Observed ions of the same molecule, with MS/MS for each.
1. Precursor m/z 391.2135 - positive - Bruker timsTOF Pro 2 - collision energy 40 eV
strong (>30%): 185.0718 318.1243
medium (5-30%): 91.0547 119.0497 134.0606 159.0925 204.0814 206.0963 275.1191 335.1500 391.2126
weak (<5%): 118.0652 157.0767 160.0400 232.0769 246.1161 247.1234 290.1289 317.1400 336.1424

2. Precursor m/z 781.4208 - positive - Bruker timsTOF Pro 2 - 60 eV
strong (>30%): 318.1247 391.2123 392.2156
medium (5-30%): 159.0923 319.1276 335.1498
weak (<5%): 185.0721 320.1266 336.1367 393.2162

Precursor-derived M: 390.2062 from 391.2135 as [M+H]+; 390.2068 from 781.4208 as [2M+H]+.
- Neutral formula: C23H26N4O2
- Assigned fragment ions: from the [M+H]+ precursor, 318.1243 C19H16N3O2+, 185.0718 C11H9N2O+, 159.0925 C10H11N2+, 134.0606 C8H8NO+, 119.0497 C8H7O+
- Structure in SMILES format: c1ccccc1-n1c(C(=O)NCc2cccc(C(=O)NC(C)CC)c2)cnc1C
